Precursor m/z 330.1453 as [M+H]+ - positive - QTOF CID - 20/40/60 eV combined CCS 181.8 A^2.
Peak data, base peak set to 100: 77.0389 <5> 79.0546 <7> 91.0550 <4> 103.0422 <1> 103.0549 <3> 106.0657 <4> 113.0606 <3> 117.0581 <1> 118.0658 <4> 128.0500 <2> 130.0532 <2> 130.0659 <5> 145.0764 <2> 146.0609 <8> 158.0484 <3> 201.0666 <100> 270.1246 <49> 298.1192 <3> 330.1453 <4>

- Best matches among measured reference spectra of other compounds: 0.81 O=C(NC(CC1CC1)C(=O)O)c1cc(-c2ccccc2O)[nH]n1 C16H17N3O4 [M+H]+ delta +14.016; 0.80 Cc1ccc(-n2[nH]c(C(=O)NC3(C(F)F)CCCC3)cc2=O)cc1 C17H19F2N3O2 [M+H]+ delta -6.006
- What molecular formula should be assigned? C17H19N3O4
- Indicative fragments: 77.0389 = phenyl
- Proposed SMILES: COC(=O)C1(NC(=O)c2cc(=O)n(-c3ccc(C)cc3)[nH]2)CCC1
- Structure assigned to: methyl 1-[1-(4-methylphenyl)-5-oxo-2,5-dihydro-1H-pyrazole-3-amido]cyclobutane-1-carboxylate
